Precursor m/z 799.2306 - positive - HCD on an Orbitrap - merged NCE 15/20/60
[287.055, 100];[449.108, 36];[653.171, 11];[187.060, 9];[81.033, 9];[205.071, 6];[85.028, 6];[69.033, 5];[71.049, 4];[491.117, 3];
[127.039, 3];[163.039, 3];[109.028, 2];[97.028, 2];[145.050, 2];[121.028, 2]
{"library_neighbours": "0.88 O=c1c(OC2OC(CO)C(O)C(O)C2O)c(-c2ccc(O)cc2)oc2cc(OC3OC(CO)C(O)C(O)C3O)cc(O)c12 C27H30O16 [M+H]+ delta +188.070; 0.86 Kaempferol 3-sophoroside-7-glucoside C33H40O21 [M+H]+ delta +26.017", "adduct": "[M+H]+", "formula": "C35H42O21", "precursor_ion": "C35H43O21+", "fragments": "653.171 C29H33O17+; 449.108 C21H21O11+; 287.055 C15H11O6+; 187.060 C8H11O5+; 81.033 C5H5O+", "neutral_losses": "C6H10O4 (an anhydro-deoxyhexose) to 653.171", "smiles": "CC(=O)OCC1OC(Oc2c(-c3ccc(O)cc3)oc3cc(OC4OC(CO)C(O)C(O)C4O)cc(O)c3c2=O)C(OC2OC(C)C(O)C(O)C2O)C(O)C1O"}
